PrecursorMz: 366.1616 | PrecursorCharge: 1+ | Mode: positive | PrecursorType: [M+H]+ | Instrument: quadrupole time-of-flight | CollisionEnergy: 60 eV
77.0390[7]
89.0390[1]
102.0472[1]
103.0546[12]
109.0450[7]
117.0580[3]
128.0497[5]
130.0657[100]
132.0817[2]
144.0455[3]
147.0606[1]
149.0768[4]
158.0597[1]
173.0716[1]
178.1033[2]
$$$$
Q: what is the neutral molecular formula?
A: C21H20FN3O2
Q: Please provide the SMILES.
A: NC(=O)c1cn(CC(=O)N2CCC(c3cccc(F)c3)C2)c2ccccc12
